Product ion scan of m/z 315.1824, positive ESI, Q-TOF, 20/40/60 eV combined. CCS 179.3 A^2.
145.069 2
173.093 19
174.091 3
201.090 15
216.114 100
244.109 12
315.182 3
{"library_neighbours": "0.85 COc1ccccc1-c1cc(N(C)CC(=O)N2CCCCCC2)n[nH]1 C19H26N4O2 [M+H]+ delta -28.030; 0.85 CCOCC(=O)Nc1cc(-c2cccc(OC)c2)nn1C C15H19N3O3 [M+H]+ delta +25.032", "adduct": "[M+H]+", "candidate_formulas": "C15H27N2O3P (-2.6 ppm), C17H22N4O2 (+2.7 ppm), C12H20F2N8 (-8.8 ppm); 27 CHNOPSFCl formulas within 10 ppm", "formula": "C17H22N4O2", "fragments": "244.109 C13H14N3O2+, 216.114 C12H14N3O+", "rdbe": "9", "groups": "amide; methoxy; benzene ring; pyrazole", "smiles": "c1c(N(C)CC(=O)N(C)C2CC2)n[nH]c1-c1ccc(OC)cc1"}
